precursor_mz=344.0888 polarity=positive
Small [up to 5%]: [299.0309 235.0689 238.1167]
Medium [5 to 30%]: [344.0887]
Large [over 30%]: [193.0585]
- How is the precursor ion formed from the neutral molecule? [M+H]+
- Formula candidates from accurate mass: C14H15F2N3O3S (+3.8 ppm), C13H17N3O6S (-6.7 ppm), C8H18Cl2F3N5O2 (+7.5 ppm), C11H17ClF3N5S (-8.8 ppm); 88 CHNOPSFCl formulas within 10 ppm
- Top-ranked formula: C14H15F2N3O3S
- Predicted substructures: amide; sulfone; benzene ring; pyrazole; aryl fluoride
- Give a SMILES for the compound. CN(C)C(=O)CS(=O)(=O)Cc1ccn(-c2ccc(F)cc2F)n1
- Annotated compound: 2-{[1-(2,4-difluorophenyl)-1H-pyrazol-3-yl]methanesulfonyl}-N,N-dimethylacetamide
- Instrument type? Bruker timsTOF Pro 2
- CE: 20 eV
- CCS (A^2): 170.9
